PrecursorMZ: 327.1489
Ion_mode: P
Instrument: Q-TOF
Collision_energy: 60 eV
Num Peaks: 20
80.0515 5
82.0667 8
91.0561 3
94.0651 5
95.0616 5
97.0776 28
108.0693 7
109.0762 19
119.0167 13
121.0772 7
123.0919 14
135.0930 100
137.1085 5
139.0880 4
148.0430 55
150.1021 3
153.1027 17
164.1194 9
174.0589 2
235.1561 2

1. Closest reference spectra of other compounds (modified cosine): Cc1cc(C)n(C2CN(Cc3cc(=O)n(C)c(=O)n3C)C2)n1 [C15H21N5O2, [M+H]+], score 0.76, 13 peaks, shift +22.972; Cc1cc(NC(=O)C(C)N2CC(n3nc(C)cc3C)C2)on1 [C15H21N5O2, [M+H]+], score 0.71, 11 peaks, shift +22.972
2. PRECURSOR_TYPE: [M+H]+
3. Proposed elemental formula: C14H22N4O3S
4. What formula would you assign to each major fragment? 153.1027 C8H13N2O+; 148.0430 C5H10NO2S+; 135.0930 C8H11N2+; 109.0762 C6H9N2+; 97.0776 C5H9N2+
5. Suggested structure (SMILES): Cc1cc(C)n(C2CN(CC(=O)NC3CCS(=O)(=O)C3)C2)n1
6. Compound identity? 2-[3-(3,5-dimethyl-1H-pyrazol-1-yl)azetidin-1-yl]-N-(1,1-dioxo-1lambda6-thiolan-3-yl)acetamide
